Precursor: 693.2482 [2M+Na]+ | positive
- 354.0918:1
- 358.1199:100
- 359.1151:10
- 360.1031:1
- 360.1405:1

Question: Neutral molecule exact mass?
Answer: 335.1304
Question: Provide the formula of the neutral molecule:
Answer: C16H21N3O3S
Question: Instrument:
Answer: Bruker timsTOF Pro 2
Question: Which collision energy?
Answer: 60 eV
Question: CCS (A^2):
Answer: 250.4
